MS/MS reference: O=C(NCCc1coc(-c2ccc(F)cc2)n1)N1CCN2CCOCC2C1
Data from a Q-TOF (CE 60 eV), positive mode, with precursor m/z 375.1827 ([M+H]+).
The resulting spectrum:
> 30 %: [122.0408 135.0610 143.1183 [C7H15N2O+]]
5–30 %: [70.0661 [C4H8N+] 86.0608 [C4H8NO+] 97.0768 [C5H9N2+] 99.0923 [C5H11N2+] 100.0763 [C5H10NO+] 115.0544 121.0453 123.0245 133.0452 141.1026 [C7H13N2O+] 162.0720 [C10H9FN+]]
≤ 5 %: [98.0606 [C5H8NO+] 98.0838 [C5H10N2+] 109.0452 [C7H6F+] 112.0763 [C6H10NO+] 114.0921 [C6H12NO+] 169.0982]
